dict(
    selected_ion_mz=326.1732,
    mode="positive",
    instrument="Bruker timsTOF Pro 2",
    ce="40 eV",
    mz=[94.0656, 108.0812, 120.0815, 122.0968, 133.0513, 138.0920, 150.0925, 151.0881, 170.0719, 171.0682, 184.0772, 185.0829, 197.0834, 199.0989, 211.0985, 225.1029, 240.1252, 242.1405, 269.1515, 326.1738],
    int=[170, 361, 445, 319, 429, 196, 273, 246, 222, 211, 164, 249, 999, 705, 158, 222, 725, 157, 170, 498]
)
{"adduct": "[M+H]+", "formula": "C16H19N7O", "smiles": "Cc1noc(C23CCN(C)CC2CN(c2ncncc2C#N)C3)n1"}
